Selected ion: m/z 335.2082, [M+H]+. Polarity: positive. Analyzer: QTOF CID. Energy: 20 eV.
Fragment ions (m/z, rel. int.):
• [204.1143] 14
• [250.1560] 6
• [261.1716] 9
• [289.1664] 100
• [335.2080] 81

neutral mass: 334.2005
precursor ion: C17H27N4O3+
fragments: 289.1664 C15H21N4O2+, 261.1716 C14H21N4O+, 250.1560 C13H20N3O2+, 204.1143 C11H14N3O+
neutral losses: C2H6O (ethanol) to 289.1664
formula: C17H26N4O3
rdbe: 7
groups: ester, amide, tertiary amine, piperidine, imidazole
smiles: CCOC(=O)c1[nH]c(C2CCN(CC(=O)NC3CC3)CC2)nc1C
